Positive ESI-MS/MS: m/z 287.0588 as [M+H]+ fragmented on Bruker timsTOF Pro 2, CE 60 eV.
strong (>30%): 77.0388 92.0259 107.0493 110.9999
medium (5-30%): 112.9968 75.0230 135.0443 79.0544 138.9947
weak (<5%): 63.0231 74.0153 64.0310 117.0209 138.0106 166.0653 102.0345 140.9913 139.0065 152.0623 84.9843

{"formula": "C15H11ClN2O2", "smiles": "c1ccc(Cl)cc1-c1nnc(-c2cccc(OC)c2)o1", "name": "2-(3-chlorophenyl)-5-(3-methoxyphenyl)-1,3,4-oxadiazole"}
